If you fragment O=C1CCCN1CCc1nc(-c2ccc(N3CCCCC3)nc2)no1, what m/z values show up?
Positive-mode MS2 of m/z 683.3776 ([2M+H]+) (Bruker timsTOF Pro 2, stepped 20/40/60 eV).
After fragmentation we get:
140.070  0.05
203.129  0.03 C11H15N4+
257.139  0.08 C14H17N4O+
342.193  1.00 C18H24N5O2+
Collision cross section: 250.6
